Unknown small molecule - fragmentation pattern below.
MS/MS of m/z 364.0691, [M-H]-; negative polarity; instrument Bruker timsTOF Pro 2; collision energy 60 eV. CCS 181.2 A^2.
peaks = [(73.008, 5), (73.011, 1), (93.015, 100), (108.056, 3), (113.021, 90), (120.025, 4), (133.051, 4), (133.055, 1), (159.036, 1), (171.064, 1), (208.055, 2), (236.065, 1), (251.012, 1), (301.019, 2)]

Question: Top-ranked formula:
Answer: C15H13F2N5O2S
Question: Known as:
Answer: 2,4-difluoro-N-[3-methyl-1-(6-methylpyridazin-3-yl)-1H-pyrazol-5-yl]benzene-1-sulfonamide
Question: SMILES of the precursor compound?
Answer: Cc1ccc(-n2nc(C)cc2NS(=O)(=O)c2ccc(F)cc2F)nn1
